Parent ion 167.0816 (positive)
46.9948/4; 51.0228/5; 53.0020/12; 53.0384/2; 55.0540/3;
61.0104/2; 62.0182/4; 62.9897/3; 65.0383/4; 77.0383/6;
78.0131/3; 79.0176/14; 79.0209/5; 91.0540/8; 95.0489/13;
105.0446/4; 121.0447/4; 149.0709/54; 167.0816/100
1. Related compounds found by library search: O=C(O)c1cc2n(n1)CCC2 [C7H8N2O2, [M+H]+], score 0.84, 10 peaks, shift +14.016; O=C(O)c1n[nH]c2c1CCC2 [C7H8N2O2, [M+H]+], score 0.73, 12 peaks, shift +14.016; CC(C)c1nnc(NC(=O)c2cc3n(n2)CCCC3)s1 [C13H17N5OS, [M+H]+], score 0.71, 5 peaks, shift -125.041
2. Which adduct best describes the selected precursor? [M+H]+
3. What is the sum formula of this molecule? C8H10N2O2
4. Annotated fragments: 149.0709 C8H9N2O+; 105.0446 C6H5N2+; 55.0540 C4H7+
5. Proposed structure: O=C(O)c1cc2n(n1)CCCC2
6. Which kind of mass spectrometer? Orbitrap ID-X
7. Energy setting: NCE 15/20/60 merged
